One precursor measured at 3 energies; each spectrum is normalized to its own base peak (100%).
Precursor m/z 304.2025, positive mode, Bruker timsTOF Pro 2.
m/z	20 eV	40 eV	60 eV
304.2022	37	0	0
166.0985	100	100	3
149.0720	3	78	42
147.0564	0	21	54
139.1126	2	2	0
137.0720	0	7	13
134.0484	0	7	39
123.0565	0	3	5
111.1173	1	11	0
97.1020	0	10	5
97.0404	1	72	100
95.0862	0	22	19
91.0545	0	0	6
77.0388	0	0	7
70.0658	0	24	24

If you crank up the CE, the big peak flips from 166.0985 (C8H12N3O+) to 97.0404 (C4H5N2O+).
adduct: [M+H]+
formula: C17H25N3O2
name: 1-[2-(6-hydroxypyridazin-3-yl)pyrrolidin-1-yl]-2-(2-methylcyclohexyl)ethan-1-one
smiles: CC1CCCCC1CC(=O)N1CCCC1c1ccc(O)nn1
